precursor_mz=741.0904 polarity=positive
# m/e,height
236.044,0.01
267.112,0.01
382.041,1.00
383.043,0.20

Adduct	[2M+Na]+
Formula	C15H13N5O2S2
Instrument	Bruker timsTOF Pro 2
Collision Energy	60 eV
Ccs	259.0
